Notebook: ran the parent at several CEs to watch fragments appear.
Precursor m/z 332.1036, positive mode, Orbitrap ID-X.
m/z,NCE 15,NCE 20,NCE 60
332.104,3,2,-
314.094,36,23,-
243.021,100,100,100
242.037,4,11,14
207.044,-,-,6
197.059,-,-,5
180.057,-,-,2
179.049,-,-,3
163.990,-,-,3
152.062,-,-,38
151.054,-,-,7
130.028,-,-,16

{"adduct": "[M+H]+", "formula": "C18H18ClNO3", "smiles": "CCC(CO)NC(=O)c1ccccc1C(=O)c1ccc(Cl)cc1"}
